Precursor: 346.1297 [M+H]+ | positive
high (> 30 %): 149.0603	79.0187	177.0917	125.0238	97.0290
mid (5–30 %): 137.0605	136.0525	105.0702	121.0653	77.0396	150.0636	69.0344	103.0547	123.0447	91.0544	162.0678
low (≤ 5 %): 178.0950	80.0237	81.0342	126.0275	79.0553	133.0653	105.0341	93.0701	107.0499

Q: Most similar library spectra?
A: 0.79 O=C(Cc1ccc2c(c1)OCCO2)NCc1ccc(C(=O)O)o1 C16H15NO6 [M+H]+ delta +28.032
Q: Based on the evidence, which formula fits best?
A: C18H19NO6
Q: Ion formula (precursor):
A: C18H20NO6+
Q: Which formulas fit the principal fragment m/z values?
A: 177.0917 C11H13O2+, 149.0603 C9H9O2+, 79.0187 C5H3O+
Q: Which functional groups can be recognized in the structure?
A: carboxylic acid, amide, benzene ring, furan
Q: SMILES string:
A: CC(C)(C(=O)NCc1ccc(C(=O)O)o1)c1ccc2c(c1)OCCO2
Q: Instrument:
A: Bruker timsTOF Pro 2
Q: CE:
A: 60 eV
Q: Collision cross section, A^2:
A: 182.1
